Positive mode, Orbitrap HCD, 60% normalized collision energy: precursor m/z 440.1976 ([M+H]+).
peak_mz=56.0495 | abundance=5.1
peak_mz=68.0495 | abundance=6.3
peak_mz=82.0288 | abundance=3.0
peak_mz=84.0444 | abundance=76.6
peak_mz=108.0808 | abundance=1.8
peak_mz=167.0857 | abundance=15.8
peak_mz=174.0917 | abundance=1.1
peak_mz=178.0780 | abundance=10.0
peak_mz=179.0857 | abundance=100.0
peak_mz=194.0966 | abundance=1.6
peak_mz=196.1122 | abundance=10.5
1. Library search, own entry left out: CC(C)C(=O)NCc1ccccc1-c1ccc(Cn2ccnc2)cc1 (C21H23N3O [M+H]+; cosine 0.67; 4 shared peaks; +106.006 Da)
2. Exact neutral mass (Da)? 439.1896
3. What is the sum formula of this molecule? C27H25N3O3
4. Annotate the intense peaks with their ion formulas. 179.0857 C14H11+, 167.0857 C13H11+, 84.0444 C4H6NO+
5. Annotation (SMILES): Cc1cccc(N2C(=O)NC(CCC(=O)N3Cc4ccccc4-c4ccccc4C3)C2=O)c1
